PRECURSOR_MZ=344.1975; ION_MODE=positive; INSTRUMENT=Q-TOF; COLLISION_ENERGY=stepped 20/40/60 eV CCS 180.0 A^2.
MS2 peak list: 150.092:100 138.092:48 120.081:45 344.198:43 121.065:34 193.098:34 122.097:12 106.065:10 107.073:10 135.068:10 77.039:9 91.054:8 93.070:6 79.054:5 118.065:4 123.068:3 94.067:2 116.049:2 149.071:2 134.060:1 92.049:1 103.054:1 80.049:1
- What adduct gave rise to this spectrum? [M+H]+
- Exact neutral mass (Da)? 343.1896
- State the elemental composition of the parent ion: C19H26N3O3+
- Which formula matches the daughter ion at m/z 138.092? C8H12NO+
- Key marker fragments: 121.065 = methoxybenzyl; 91.054 = benzyl/tropylium; 77.039 = phenyl
- What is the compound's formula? C19H25N3O3
- What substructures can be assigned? methoxy, urea, benzene ring, pyridine
- What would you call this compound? 1-[(2-methoxy-4,6-dimethylpyridin-3-yl)methyl]-3-[(4-methoxyphenyl)methyl]-3-methylurea
- Identify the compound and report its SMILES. C(NC(=O)N(C)Cc1ccc(OC)cc1)c1c(C)cc(C)nc1OC
